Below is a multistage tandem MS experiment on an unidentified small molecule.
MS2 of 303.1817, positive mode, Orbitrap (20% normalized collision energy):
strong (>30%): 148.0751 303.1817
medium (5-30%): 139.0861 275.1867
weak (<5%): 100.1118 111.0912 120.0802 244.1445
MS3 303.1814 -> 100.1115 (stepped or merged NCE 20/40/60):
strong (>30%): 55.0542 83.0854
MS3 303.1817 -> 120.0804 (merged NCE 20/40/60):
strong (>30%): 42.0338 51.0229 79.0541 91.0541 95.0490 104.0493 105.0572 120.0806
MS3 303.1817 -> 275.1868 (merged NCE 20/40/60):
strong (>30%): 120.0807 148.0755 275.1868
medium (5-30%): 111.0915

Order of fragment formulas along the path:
C16H23N4O2+ -(C10H9N3O2)-> C6H14N+
C16H23N4O2+ -(C8H13N3O2)-> C8H10N+
C16H23N4O2+ -(CO)-> C15H23N4O+
- Which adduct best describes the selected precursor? [M+H]+
- Chemical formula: C16H22N4O2
- Enter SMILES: CN(C)c1cccc(C(=O)N2CC(N3CCNC(=O)C3)C2)c1
